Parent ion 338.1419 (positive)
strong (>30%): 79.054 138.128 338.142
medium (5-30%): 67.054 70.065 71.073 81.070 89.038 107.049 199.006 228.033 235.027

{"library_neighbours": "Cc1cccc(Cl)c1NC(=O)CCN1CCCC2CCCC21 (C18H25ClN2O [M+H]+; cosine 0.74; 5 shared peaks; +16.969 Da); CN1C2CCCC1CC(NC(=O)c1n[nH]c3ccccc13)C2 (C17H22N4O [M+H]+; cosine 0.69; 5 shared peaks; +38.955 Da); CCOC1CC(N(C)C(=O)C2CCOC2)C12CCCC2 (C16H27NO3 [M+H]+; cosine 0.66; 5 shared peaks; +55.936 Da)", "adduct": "[M+H]+", "formula": "C17H23NO4S", "fragments": "228.033 C9H10NO4S+; 199.006 C8H7O4S+; 138.128 C9H16N+; 107.049 C7H7O+; 81.070 C6H9+; 79.054 C6H7+; 71.073 C4H9N+; 67.054 C5H7+", "diagnostic_ions": "70.065 = pyrrolinium (proline/pyrrolidine immonium)", "smiles": "O=C(O)Cc1cccc(S(=O)(=O)N2CCC(C3CCCC3)C2)c1", "instrument": "Orbitrap ID-X, MSn scans merged into one pseudo-MS2", "collision_energy": "stepped or merged NCE 20/30/40/60"}
